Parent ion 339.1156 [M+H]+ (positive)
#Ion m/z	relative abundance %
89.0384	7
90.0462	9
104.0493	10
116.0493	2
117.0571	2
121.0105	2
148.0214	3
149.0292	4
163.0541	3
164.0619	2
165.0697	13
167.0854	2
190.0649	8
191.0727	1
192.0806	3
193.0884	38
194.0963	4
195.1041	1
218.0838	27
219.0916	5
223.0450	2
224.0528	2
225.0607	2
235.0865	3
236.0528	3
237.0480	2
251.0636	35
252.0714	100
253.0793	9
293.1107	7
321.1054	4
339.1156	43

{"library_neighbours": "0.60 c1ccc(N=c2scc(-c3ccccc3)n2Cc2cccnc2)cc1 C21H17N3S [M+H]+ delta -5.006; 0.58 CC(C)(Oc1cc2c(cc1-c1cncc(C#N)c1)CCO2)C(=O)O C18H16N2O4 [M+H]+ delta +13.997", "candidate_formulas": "C16H16F2N2O4 (+1.5 ppm), C19H18N2O2S (-1.7 ppm), C19H15F5 (-3.2 ppm), C20H19O3P (+3.4 ppm); 40 CHNOPSFCl formulas within 5 ppm", "formula": "C19H18N2O2S", "fragments": "321.1054 C19H17N2OS+, 293.1107 C18H17N2S+, 253.0793 C15H13N2S+, 252.0714 C15H12N2S+, 251.0636 C15H11N2S+, 219.0916 C15H11N2+, 218.0838 C15H10N2+", "smiles": "CCC(Sc1nc(-c2ccccc2)c(-c2ccccc2)[nH]1)C(=O)O", "name": "2-[(4,5-diphenyl-1H-imidazol-2-yl)sulfanyl]butanoic acid", "instrument": "Orbitrap ID-X, MSn scans merged into one pseudo-MS2", "collision_energy": "merged NCE 20/40/45/60"}
